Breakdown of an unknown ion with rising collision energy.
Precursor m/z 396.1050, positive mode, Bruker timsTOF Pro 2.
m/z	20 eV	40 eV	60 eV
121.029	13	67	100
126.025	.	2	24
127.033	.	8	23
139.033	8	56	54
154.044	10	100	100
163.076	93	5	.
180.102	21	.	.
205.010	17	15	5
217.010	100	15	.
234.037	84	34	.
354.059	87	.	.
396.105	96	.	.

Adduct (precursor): [M+H]+
Interpreted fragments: 354.059 C14H16N3O4S2+; 180.102 C10H14NO2+; 163.076 C10H11O2+; 154.044 C6H8N3S+; 139.033 C6H7N2S+; 127.033 C5H7N2S+; 126.025 C5H6N2S+; 121.029 C7H5O2+
What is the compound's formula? C17H21N3O4S2
SMILES: S(C)(=O)(=O)Nc1nc2c(s1)CN(C(=O)c1ccccc1OC(C)C)CC2
Identify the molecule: N-{5-[2-(propan-2-yloxy)benzoyl]-4H,5H,6H,7H-[1,3]thiazolo[5,4-c]pyridin-2-yl}methanesulfonamide
